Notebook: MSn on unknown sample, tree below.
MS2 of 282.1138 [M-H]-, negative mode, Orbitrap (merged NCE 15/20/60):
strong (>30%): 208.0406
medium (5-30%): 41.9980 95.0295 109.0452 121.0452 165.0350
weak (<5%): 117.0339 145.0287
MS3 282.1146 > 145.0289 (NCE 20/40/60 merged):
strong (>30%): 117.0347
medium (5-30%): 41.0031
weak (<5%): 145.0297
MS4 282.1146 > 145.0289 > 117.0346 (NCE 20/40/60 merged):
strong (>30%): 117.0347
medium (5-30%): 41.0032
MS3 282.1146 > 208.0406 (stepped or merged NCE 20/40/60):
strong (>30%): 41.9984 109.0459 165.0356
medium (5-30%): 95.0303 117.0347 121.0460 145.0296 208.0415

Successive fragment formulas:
C14H17FNO4- -(C5H12FNO2)-> C9H5O2- -(CO)-> C8H5O-
Formula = C14H18FNO4
Smiles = Fc1ccccc1CC(NC(=O)OC(C)(C)C)C(=O)O
